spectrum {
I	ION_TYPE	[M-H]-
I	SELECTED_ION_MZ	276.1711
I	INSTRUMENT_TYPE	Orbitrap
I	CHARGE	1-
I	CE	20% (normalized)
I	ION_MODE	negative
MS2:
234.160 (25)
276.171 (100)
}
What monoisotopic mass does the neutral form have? 277.1790. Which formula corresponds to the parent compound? C15H23N3O2. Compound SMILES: CNCCCC(=O)NC(C)c1cccc(NC(C)=O)c1.
